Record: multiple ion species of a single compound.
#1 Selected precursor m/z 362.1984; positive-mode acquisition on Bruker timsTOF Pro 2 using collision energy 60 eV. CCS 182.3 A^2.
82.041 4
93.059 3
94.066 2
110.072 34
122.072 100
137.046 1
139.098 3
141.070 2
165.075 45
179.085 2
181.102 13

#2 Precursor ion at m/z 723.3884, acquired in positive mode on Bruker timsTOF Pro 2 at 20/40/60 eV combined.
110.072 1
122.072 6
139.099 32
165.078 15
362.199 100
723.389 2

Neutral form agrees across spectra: 361.1911 from 362.1984 as [M+H]+; 361.1906 from 723.3884 as [2M+H]+.
Determine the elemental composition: C21H23N5O
Propose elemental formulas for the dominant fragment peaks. from the [2M+H]+ precursor, 362.199 C21H24N5O+, 165.078 C7H9N4O+, 139.099 C6H11N4+, 122.072 C6H8N3+
Candidate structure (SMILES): n1nc(CNC(=O)NCc2cccc(-c3cccc(C)c3)c2)n2c1CCC2
Molecule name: 1-({3'-methyl-[1,1'-biphenyl]-3-yl}methyl)-3-({5H,6H,7H-pyrrolo[2,1-c][1,2,4]triazol-3-yl}methyl)urea
